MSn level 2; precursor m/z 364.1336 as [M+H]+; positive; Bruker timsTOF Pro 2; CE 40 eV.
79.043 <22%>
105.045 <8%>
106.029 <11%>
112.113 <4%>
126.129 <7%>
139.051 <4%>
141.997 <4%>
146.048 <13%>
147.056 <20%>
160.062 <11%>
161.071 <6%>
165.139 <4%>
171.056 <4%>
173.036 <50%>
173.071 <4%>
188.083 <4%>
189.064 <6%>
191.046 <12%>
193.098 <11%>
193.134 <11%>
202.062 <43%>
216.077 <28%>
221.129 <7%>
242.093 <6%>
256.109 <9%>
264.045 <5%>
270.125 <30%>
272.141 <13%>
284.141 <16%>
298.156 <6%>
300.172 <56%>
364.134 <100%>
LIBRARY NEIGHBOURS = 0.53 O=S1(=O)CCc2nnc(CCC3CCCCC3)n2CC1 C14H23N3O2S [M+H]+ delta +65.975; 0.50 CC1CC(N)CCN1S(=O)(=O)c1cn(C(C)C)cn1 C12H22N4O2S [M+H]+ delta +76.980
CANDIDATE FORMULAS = C17H19ClFN5O (+0.3 ppm), C18H17N7S (-0.8 ppm), C17H21N3O4S (+2.9 ppm); 94 CHNOPSFCl formulas within 10 ppm
FORMULA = C17H21N3O4S
NAME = 2,2-diethyl-4-[2-(pyridin-3-yl)-1,3-oxazole-4-carbonyl]-1lambda6-thiomorpholine-1,1-dione
SMILES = CCC1(CC)CN(C(=O)c2coc(-c3cccnc3)n2)CCS1(=O)=O
